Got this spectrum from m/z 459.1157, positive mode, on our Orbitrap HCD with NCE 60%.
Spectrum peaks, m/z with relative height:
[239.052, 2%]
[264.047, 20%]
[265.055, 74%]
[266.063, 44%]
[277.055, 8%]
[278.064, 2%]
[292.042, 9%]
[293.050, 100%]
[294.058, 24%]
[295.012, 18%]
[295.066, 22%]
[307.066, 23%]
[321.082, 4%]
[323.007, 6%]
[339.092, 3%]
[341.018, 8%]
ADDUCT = [M+H]+
FORMULA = C21H22N4O4S2
NAME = RIP2 kinase inhibitor 1
SMILES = c1(S(=O)(=O)C(C)(C)C)cc2c(Nc3ccc4scnc4c3)ncnc2cc1OCCO
